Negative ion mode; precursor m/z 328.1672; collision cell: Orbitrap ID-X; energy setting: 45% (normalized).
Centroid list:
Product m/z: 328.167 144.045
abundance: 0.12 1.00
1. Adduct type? [M-H]-
2. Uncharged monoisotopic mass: 329.1739
3. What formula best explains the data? C18H23N3O3
4. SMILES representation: O=C(NCCCCN1CCOCC1)c1cc(=O)c2ccccc2[nH]1
